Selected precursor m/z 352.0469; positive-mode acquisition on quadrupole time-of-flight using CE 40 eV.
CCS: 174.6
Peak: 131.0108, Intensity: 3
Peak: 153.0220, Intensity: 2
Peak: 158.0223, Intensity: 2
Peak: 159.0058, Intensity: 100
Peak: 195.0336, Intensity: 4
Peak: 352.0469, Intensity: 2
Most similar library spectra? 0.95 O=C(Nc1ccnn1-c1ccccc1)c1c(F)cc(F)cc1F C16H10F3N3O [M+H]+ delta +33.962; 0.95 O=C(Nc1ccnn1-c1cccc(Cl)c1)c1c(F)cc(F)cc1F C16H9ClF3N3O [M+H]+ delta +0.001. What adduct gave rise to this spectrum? [M+H]+. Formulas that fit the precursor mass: C13H10ClF4N3O2 (-0.4 ppm), C12H11ClN7O2P (-1.2 ppm), C16H9ClF3N3O (+2.8 ppm), C9H12ClFN7O3P (-4.4 ppm), C17H15Cl2NO3 (-9.3 ppm); 116 CHNOPSFCl formulas within 10 ppm. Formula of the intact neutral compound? C16H9ClF3N3O. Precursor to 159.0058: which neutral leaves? C9H8ClN3. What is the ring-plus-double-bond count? 12. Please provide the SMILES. N(C(=O)c1c(F)cc(F)cc1F)c1ccnn1-c1ccc(Cl)cc1.
